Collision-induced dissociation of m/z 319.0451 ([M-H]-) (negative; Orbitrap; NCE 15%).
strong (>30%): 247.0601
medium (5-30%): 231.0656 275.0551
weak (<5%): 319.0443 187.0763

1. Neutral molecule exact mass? 320.0532
2. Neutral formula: C15H12O8
3. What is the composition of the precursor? C15H11O8-
4. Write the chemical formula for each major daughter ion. 275.0551 C14H11O6-, 247.0601 C13H11O5-, 231.0656 C13H11O4-
5. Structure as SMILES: COc1cc(O)c(C(=O)O)c(-c2c(C)cc(C(=O)O)oc2=O)c1
6. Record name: alternarian acid
7. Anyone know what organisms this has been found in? Alternaria mali
